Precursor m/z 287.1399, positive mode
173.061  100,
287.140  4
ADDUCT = [M+H]+
FORMULA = C16H18N2O3
RDBE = 9
GROUPS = amide; benzene ring; furan
SMILES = o1c(CC)c(C(=O)N2CC(C)(C(N)=O)C2)c2ccccc12
NAME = 1-(2-ethyl-1-benzofuran-3-carbonyl)-3-methylazetidine-3-carboxamide
INSTRUMENT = Bruker timsTOF Pro 2
COLLISION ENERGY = 20 eV
CCS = 167.3
